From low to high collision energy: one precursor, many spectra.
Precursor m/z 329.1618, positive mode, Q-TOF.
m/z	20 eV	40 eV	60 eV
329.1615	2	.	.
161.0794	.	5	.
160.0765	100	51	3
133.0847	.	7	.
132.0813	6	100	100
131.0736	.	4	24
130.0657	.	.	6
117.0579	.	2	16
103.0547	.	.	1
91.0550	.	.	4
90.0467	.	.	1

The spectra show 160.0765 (C10H10NO+) as the strongest signal at low energy, with 132.0813 (C9H10N+) taking its place at high energy.
Q: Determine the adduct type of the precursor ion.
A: [M+H]+
Q: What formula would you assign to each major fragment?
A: 160.0765 C10H10NO+, 132.0813 C9H10N+, 131.0736 C9H9N+, 117.0579 C8H7N+
Q: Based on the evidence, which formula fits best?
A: C17H20N4O3
Q: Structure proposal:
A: Cc1noc(C2CC(O)CN2C(=O)c2ccc3c(c2)N(C)CC3)n1
